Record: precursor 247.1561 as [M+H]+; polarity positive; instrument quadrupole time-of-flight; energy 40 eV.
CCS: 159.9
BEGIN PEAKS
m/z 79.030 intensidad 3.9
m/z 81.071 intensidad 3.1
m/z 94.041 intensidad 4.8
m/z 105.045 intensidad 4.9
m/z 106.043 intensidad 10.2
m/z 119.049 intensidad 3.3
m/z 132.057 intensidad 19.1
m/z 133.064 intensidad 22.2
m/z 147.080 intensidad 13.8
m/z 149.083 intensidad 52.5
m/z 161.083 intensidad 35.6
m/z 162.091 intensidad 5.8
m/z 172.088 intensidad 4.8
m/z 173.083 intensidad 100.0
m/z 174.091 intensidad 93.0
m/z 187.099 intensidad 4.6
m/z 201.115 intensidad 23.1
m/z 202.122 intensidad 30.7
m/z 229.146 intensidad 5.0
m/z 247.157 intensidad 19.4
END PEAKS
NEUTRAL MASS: 246.1481
CANDIDATE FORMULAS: C10H19FN4O2 (-1.5 ppm), C13H18N4O (+3.1 ppm), C13H26S2 (+5.0 ppm), C8H18F4N4 (+8.4 ppm); 7 CHNOPSFCl formulas within 10 ppm
FORMULA: C13H18N4O
SMILES: CCc1nc(C#N)cc(N2CCCC2C(C)O)n1
